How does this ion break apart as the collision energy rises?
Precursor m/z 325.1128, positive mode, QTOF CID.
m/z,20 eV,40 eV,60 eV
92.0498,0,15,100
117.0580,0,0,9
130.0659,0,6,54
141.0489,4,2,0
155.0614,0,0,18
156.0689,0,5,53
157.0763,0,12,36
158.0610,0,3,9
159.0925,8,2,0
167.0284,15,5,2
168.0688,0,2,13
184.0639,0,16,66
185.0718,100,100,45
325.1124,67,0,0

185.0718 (C11H9N2O+) dominates at low energy and 92.0498 (C6H6N+) at high energy.
Adduct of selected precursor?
[M+H]+
Dominant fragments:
185.0718 C11H9N2O+; 184.0639 C11H8N2O+; 168.0688 C11H8N2+; 167.0284 C7H7N2OS+; 157.0763 C10H9N2+; 156.0689 C10H8N2+; 155.0614 C10H7N2+; 92.0498 C6H6N+
Which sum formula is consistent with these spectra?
C17H16N4OS
Deduced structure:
O=C(Nc1ncc(C2CC2)s1)c1cccn1Cc1ccncc1
